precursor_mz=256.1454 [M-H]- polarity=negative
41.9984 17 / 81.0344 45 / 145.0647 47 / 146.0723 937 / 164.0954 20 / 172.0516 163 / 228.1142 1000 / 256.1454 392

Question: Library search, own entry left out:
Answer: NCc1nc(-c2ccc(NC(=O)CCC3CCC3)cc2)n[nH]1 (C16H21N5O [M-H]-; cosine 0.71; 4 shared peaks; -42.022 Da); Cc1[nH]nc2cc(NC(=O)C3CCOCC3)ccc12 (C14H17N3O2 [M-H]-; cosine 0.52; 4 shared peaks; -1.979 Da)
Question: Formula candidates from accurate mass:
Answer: C15H19N3O (-0.5 ppm), C7H21ClFN7 (-1.6 ppm), C10H19F4N3 (+4.5 ppm), C12H20FN3O2 (-5.0 ppm)
Question: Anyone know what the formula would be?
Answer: C15H19N3O
Question: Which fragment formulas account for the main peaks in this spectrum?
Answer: 228.1142 C13H14N3O-, 172.0516 C9H6N3O-, 146.0723 C8H8N3-, 145.0647 C8H7N3-, 81.0344 C5H5O-
Question: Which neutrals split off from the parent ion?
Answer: C2H4 (ethylene) to 228.1142
Question: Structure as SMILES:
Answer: c1ccc(C)c2ncc(NC(=O)C(C)C3CCC3)n12
Question: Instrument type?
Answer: Orbitrap ID-X
Question: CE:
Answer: NCE 45
